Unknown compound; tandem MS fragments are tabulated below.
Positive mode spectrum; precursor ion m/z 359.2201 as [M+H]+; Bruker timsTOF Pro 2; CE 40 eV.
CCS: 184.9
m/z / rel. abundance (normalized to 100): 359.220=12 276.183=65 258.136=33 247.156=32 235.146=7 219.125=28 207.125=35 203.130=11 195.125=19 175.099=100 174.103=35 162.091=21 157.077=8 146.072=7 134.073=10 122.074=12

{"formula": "C18H26N6O2", "smiles": "Cc1cc(CNC2CCN(c3nc(C(=O)N(C)C)nc(C)c3C)C2)no1"}
